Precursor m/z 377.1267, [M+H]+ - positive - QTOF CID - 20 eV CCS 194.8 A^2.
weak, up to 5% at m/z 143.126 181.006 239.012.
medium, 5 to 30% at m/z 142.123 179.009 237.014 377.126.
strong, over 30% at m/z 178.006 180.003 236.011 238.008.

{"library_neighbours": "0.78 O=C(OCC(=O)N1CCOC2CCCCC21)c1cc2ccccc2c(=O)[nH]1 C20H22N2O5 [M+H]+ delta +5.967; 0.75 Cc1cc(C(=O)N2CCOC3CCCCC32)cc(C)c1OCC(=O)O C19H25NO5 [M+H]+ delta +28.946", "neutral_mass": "376.1190", "formula": "C19H21ClN2O4", "fragments": "236.011 C11H7ClNO3+, 178.006 C9H5ClNO+, 142.123 C8H16NO+", "groups": "ester; amide; benzene ring; indole; morpholine; aryl chloride", "smiles": "O=C(OCC(=O)N1CCOC2CCCCC21)c1cc2cc(Cl)ccc2[nH]1"}
